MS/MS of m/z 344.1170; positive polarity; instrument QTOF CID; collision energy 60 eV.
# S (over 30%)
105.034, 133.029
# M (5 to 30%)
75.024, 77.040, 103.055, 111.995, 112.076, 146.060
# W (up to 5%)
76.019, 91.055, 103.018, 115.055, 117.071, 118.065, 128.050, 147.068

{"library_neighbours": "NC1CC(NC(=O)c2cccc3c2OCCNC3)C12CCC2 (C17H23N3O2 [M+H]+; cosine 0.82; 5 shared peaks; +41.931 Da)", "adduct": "[M+H]+", "candidate_formulas": "C14H11F2N9 (-2.4 ppm), C18H18ClN3O2 (+2.8 ppm), C24H13N3 (-3.6 ppm); 68 CHNOPSFCl formulas within 10 ppm", "formula": "C18H18ClN3O2", "precursor_ion": "C18H19ClN3O2+", "diagnostic_ions": "105.034 = benzoyl; 77.040 = phenyl", "smiles": "O=C(Nc1ncccc1Cl)c1cccc(C(=O)N2CCCCC2)c1"}
